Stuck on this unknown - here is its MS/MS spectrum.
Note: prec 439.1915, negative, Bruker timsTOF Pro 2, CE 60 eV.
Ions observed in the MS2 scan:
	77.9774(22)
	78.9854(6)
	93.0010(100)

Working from [M+HCOO]-: M = 439.1915 - 44.9982 = 394.1933 Da.
Elemental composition C20H30N2O4S (+1.7 ppm, RDBE 7), picked from 84 formulas within 10 ppm.
Fragment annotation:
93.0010 C2H5O2S-, loss of C19H26N2O4
78.9854 CH3O2S-, loss of C20H28N2O4
77.9774 CH2O2S-, loss of C20H29N2O4
We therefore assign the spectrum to O1C(C)(C)CN(C(=O)NC(CS(C)(=O)=O)c2ccccc2)CC12CCCC2, a compound of formula C20H30N2O4S.
